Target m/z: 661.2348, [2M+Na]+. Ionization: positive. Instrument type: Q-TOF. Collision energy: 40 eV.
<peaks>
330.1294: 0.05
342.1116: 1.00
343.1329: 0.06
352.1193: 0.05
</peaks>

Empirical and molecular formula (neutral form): C17H18FNO4.
